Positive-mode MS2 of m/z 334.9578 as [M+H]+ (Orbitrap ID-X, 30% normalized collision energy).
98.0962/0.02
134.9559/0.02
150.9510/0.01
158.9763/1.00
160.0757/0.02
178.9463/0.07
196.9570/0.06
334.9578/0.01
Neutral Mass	333.9501
Formula	C12H9Cl3N2OS
Smiles	O=C(CCl)N=c1sccn1Cc1ccc(Cl)cc1Cl
